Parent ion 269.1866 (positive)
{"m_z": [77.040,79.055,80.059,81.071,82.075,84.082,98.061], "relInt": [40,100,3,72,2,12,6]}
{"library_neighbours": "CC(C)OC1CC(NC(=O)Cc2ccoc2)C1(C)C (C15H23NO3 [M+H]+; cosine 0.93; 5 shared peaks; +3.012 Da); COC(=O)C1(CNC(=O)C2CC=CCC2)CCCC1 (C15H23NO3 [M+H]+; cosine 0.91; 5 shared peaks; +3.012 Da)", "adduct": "[M+H]+", "neutral_mass": "268.1787", "formula": "C14H24N2O3", "smiles": "COCCC1(C(=O)NC2CCCCNC2=O)CCC1", "instrument": "Bruker timsTOF Pro 2", "collision_energy": "60 eV", "ccs": "163.9"}
